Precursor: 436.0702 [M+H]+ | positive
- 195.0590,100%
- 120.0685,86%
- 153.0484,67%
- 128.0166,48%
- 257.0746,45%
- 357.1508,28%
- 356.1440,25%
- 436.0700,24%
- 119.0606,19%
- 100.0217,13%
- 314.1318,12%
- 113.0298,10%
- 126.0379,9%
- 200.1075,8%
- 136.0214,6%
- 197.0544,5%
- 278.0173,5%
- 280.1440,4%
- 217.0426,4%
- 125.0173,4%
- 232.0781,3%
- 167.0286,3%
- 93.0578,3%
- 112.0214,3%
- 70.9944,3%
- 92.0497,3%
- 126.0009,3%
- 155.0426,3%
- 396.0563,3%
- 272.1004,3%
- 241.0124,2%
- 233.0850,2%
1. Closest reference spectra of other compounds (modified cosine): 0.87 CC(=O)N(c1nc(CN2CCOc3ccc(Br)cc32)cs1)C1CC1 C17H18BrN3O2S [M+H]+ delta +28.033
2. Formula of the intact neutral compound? C19H22BrN3O2S
3. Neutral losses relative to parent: Br (a bromine radical) to 357.1508; BrH (hydrogen bromide) to 356.1440
4. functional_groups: amide, aniline nitrogen, benzene ring, thiazole, aryl bromide
5. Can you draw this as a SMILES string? CC1CN(Cc2csc(N(C(C)=O)C3CC3)n2)c2cc(Br)c(C)cc2O1
6. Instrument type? Bruker timsTOF Pro 2
7. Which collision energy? stepped 20/40/60 eV
8. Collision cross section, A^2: 188.8
